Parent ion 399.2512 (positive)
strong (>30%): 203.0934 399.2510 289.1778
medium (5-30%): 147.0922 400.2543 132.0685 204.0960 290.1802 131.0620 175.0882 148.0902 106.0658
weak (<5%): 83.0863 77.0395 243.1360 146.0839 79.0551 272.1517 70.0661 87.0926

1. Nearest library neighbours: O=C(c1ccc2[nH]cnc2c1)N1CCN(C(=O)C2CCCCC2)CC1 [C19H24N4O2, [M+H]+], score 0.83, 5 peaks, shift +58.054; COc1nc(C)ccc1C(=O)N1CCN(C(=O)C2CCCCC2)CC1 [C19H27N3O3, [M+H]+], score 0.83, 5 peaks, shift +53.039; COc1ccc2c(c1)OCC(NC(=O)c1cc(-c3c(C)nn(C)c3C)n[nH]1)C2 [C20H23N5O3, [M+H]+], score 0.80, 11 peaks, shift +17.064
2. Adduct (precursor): [M+H]+
3. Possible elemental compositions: C21H30N6O2 (+2.3 ppm), C20H35ClN4O2 (-2.3 ppm), C18H36F2N2O3S (+6.2 ppm), C26H30N4 (-7.8 ppm); 53 CHNOPSFCl formulas within 10 ppm
4. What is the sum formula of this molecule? C21H30N6O2
5. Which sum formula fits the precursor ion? C21H31N6O2+
6. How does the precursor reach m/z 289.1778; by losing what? C7H10O
7. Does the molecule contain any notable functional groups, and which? amide; pyrrolidine; pyrazole
8. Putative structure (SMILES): N1(C(=O)C2CCCCC2)CCC(NC(=O)c2cc(-c3c(C)nn(C)c3C)n[nH]2)C1
9. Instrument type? Bruker timsTOF Pro 2
10. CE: stepped 20/40/60 eV
11. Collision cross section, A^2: 208.3
